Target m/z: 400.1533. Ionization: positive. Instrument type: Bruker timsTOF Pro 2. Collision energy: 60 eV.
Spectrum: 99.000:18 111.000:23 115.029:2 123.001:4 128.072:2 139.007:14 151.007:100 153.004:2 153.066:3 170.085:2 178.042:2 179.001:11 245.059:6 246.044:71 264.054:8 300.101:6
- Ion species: [M+H]+
- Which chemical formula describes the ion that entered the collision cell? C20H23ClN5O2+
- Fragment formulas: 300.101 C15H15ClN5+, 246.044 C12H9ClN3O+, 111.000 C6H4Cl+
- Write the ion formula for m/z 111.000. C6H4Cl+
- Which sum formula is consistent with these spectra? C20H22ClN5O2
- Canonical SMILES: C1(C(=O)NC2CN(C(=O)c3nc(C4CC4)n(-c4ccccc4Cl)n3)C2)CCC1
- Title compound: N-{1-[1-(2-chlorophenyl)-5-cyclopropyl-1H-1,2,4-triazole-3-carbonyl]azetidin-3-yl}cyclobutanecarboxamide
